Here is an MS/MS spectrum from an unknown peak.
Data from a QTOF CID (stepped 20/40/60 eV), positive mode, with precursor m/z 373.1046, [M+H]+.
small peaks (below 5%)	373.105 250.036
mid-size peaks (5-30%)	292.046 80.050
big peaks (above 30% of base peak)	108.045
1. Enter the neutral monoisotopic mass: 372.0965
2. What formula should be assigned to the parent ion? C16H17ClF3N4O+
3. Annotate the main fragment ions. 292.046 C11H10ClF3N3O+, 108.045 C6H6NO+, 80.050 C5H6N+
4. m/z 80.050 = C5H6N+
5. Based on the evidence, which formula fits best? C16H16ClF3N4O
6. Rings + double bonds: 9
7. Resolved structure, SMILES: Cn1cccc1C(=O)N1CCN(c2ncc(C(F)(F)F)cc2Cl)CC1
8. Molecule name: 1-[3-chloro-5-(trifluoromethyl)pyridin-2-yl]-4-(1-methyl-1H-pyrrole-2-carbonyl)piperazine
